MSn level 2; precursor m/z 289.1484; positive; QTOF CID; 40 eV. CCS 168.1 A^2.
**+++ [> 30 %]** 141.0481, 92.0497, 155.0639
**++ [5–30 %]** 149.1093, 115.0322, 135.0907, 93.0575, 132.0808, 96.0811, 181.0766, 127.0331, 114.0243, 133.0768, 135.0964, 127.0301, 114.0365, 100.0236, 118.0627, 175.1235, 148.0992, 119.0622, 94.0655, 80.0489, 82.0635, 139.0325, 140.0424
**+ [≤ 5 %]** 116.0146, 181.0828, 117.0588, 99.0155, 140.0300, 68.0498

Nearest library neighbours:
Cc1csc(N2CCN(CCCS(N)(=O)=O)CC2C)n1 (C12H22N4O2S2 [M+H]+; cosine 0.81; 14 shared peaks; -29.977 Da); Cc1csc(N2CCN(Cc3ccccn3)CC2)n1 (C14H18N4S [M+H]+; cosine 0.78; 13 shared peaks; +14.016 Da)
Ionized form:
[M+H]+
Elemental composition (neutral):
C15H20N4S
Predicted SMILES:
Cc1csc(N2CCN(Cc3ccccn3)CC2C)n1
